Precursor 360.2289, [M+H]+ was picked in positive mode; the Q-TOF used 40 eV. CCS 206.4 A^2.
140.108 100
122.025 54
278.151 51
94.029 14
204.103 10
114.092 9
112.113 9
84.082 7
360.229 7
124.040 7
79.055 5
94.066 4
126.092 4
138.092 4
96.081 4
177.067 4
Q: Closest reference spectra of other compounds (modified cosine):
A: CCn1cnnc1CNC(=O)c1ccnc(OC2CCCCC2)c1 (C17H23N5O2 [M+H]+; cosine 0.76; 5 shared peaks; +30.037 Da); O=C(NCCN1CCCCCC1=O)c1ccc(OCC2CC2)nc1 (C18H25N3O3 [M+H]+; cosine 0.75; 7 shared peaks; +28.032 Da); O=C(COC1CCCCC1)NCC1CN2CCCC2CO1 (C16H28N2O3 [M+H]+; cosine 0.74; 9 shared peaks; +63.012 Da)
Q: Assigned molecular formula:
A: C20H29N3O3
Q: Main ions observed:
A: 278.151 C14H20N3O3+, 140.108 C8H14NO+, 122.025 C6H4NO2+
Q: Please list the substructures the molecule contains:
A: amide, tertiary amine, pyridine, morpholine
Q: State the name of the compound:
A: 2-(cyclohexyloxy)-N-[(4-cyclopropylmorpholin-2-yl)methyl]pyridine-4-carboxamide
Q: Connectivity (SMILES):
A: O=C(NCC1CN(C2CC2)CCO1)c1ccnc(OC2CCCCC2)c1
